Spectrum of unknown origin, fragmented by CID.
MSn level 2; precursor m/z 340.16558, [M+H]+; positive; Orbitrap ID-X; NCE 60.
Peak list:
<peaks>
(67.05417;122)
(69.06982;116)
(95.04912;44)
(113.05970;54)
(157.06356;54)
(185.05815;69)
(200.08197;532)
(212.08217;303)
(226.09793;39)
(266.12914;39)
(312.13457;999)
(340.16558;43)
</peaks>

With [M+H]+ as the ion type, we get M = 340.16558 - 1.0073 = 339.1583.
Within 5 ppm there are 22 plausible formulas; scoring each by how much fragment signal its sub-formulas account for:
C19H21N3O3 0.0 ppm, 100%
C10H23FN7O3P -0.3 ppm, 97%
C9H19F2N9O3 +1.2 ppm, 95%
Parsimony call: C19H21N3O3 (0.0 ppm, RDBE 11) beats C10H23FN7O3P, which covers the fragments equally but needs more heteroatom kinds.
Here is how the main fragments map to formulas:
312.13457 C17H18N3O3+, loss of ethylene (C2H4)
212.08217 C12H10N3O+, loss of C7H12O2
200.08197 C11H10N3O+, loss of C8H12O2
69.06982 C5H9+, loss of C14H13N3O3
67.05417 C5H7+, loss of C14H15N3O3
Answer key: ethyl 1-(3-cyano-7-methoxyquinolin-4-yl)piperidine-4-carboxylate (C19H21N3O3); SMILES CCOC(=O)C1CCN(c2c(C#N)cnc3cc(OC)ccc23)CC1
